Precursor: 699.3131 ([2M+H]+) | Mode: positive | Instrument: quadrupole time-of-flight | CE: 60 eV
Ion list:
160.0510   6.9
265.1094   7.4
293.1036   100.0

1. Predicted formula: C19H19N5O2
2. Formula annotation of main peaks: 293.1036 C16H13N4O2+, 265.1094 C15H13N4O+, 160.0510 C8H6N3O+
3. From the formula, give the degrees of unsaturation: 13
4. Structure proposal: Cc1nc2cc(C(=O)Nc3cc(C(=O)NC4CC4)ccc3C)cnc2[nH]1
